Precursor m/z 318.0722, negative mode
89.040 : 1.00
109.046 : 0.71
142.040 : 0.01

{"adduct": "[M-H]-", "formula": "C15H14FN3O2S", "fragments": "109.046 C7H6F-, 89.040 C7H5-", "smiles": "c1cc(C#N)cc(NS(=O)(=O)c2ccc(C)cc2F)c1NC", "instrument": "Bruker timsTOF Pro 2", "collision_energy": "60 eV", "ccs": "171.4"}
